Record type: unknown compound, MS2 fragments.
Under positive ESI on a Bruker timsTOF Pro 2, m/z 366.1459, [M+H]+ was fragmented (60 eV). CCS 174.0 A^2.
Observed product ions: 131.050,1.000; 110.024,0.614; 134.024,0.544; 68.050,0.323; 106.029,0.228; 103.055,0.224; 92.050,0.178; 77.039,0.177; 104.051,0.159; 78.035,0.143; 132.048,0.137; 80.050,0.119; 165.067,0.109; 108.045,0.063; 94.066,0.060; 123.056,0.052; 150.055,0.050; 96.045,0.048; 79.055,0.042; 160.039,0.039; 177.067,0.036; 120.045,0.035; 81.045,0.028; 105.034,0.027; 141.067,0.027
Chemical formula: C20H19N3O4
Putative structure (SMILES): CNC(=O)c1ncoc1C1C2CC1N(C(=O)Cc1cc3ccccc3o1)C2
